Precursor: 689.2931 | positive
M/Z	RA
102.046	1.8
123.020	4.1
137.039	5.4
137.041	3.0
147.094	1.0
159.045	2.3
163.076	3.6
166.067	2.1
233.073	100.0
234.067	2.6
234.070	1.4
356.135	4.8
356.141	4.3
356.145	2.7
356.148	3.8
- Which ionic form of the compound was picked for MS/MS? [2M+Na]+
- Formula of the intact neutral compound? C17H23N3O2S
- Major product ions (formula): 233.073 C10H14N2NaOS+
- Calculate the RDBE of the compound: 8
- Candidate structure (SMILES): s1cccc1C1CCCN1CC(=O)Nc1cc(C(C)(C)C)no1
- Record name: N-(3-tert-butyl-1,2-oxazol-5-yl)-2-[2-(thiophen-2-yl)pyrrolidin-1-yl]acetamide
- Instrument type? Bruker timsTOF Pro 2
- Collision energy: 60 eV
- Collision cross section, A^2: 269.7
